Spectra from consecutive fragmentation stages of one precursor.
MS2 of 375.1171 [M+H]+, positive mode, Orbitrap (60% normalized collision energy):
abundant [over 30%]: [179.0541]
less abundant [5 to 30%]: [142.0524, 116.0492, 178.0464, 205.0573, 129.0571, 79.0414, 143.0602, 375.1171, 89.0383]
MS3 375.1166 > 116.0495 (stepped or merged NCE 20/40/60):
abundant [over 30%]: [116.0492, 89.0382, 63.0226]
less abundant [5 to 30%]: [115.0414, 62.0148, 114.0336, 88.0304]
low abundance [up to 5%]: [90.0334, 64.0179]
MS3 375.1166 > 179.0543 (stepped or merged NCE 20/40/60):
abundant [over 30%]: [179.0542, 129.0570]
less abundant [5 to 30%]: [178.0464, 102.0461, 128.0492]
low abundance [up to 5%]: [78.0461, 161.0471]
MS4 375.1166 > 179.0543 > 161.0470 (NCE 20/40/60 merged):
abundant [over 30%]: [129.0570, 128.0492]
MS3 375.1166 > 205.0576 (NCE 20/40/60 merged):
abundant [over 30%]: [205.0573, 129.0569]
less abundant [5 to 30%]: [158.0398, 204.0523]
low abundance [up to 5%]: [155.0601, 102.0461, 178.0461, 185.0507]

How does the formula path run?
C20H13F2N6+ -(C10H6N5)-> C10H7F2N+
{"formula": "C20H12F2N6", "smiles": "FC(F)(c1ccc2ncccc2c1)c1nnc2ccc(-c3ccncc3)nn12"}
